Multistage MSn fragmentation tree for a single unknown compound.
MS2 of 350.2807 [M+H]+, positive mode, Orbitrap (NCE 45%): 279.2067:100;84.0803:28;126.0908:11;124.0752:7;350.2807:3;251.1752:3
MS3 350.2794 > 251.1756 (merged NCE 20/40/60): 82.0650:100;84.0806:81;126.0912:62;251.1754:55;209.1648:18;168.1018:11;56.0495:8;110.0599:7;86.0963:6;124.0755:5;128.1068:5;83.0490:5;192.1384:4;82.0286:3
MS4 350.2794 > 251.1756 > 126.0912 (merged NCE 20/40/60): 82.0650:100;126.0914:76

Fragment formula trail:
C20H36N3O2+ -(C6H13N)-> C14H23N2O2+ -(C7H11NO)-> C7H12NO+
{"formula": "C20H35N3O2", "smiles": "C1CCN(C(=O)CC2CCN(C(C)=O)CC2)C(CCN2CCCC2)C1", "name": "2-(1-ACETYLPIPERIDIN-4-YL)-1-{2-[2-(PYRROLIDIN-1-YL)ETHYL]PIPERIDIN-1-YL}ETHAN-1-ONE"}
